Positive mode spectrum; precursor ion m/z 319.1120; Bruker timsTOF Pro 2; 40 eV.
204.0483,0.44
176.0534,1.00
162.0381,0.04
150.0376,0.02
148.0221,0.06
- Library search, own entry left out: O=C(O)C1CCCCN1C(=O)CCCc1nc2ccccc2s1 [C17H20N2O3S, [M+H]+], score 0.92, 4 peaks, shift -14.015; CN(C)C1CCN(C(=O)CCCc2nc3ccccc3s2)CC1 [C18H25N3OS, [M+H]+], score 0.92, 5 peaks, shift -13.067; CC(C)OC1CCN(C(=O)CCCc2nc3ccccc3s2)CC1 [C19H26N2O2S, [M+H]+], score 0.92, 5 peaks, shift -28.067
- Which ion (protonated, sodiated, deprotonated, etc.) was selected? [M+H]+
- Formula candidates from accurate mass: C8H20ClFN6O2S (+2.0 ppm), C16H18N2O3S (+2.9 ppm), C11H19ClN6OS (+5.6 ppm), C10H21Cl2FN4O2 (+6.8 ppm); 66 CHNOPSFCl formulas within 10 ppm
- MolecularFormula: C16H18N2O3S
- Main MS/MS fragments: 204.0483 C11H10NOS+; 176.0534 C10H10NS+; 162.0381 C9H8NS+; 148.0221 C8H6NS+
- Determine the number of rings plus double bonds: 9
- Library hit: 1-[4-(1,3-benzothiazol-2-yl)butanoyl]pyrrolidine-2-carboxylic acid
- Deduced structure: c12ccccc1sc(CCCC(=O)N1CCCC1C(=O)O)n2
